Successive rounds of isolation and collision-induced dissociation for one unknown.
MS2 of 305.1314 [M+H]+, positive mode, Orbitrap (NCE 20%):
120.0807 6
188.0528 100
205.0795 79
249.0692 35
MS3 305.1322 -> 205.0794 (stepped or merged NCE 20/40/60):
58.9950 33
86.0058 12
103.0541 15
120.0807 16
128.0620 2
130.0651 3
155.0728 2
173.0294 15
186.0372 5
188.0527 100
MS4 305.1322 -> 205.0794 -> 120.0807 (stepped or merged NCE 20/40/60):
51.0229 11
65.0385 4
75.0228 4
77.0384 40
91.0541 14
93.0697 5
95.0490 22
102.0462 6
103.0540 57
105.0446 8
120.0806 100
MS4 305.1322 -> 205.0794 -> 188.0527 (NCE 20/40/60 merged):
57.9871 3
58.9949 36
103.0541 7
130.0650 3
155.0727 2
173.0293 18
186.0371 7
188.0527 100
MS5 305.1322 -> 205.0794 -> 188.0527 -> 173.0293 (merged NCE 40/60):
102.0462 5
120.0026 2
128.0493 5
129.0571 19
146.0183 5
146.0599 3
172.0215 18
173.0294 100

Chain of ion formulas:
C16H21N2O2S+ -(C5H8O2)-> C11H13N2S+ -(C3H3NS)-> C8H10N+
C16H21N2O2S+ -(C5H8O2)-> C11H13N2S+ -(H3N)-> C11H10NS+ -(CH3)-> C10H7NS+
Formula	C16H20N2O2S
Name	tert-Butyl (2-phenyl-1-(thiazol-2-yl)ethyl)carbamate
Smiles	CC(C)(C)OC(=O)NC(Cc1ccccc1)c1nccs1
